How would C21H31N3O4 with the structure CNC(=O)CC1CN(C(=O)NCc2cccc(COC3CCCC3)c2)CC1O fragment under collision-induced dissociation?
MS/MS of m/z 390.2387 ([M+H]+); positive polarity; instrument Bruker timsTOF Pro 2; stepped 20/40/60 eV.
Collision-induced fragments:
- intense [>30%]: 159.113, 304.167
- moderate [5-30%]: 68.051, 82.066, 105.070, 110.061, 120.081, 128.071, 146.061, 177.103, 185.093, 390.239
CCS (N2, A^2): 192.4
